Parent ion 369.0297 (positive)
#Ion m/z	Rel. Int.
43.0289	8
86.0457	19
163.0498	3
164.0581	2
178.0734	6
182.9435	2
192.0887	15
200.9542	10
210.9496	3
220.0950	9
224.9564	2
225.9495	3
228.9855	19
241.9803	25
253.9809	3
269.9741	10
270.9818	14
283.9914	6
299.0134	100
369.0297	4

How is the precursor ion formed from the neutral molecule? [M+H]+
What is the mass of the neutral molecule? 368.0233
What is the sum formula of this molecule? C12H13BrN6O3
Main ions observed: 283.9914 C11H11BrNO3+; 241.9803 C9H9BrNO2+; 228.9855 C9H10BrO2+; 200.9542 C7H6BrO2+; 86.0457 CH4N5+
What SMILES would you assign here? CCOc1cc(C=Nn2nnnc2N)c(Br)cc1OC(C)=O
Can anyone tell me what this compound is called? 4-{[(5-amino-1H-tetraazol-1-yl)imino]methyl}-5-bromo-2-ethoxyphenyl acetate
Which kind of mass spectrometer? Orbitrap ID-X
Collision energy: 20% (normalized)
